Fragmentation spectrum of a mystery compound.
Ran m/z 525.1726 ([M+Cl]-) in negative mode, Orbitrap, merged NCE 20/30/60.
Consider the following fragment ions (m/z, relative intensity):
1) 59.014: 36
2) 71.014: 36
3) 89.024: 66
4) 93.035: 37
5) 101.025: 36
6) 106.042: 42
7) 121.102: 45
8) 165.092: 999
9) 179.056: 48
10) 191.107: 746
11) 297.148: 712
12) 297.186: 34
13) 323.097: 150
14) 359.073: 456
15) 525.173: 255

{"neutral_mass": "490.2050", "fragments": "323.097 C12H19O10-, 191.107 C12H15O2-, 179.056 C6H11O6-, 165.092 C10H13O2-, 121.102 C9H13-, 106.042 C7H6O-, 93.035 C6H5O-, 89.024 C3H5O3-", "diagnostic_ions": "59.014 = acetate or sugar cross-ring ion", "formula": "C22H34O12", "rdbe": "6", "class": "Organooxygen compounds / Carbohydrates and carbohydrate conjugates", "np_class": "Terpenoids / Monoterpenoids", "groups": "ester; alcohol; glycoside", "smiles": "CC1=C(C(=O)OC2OC(COC3OC(CO)C(O)C(O)C3O)C(O)C(O)C2O)C(C)(C)CC=C1", "name": "jasminoside R"}
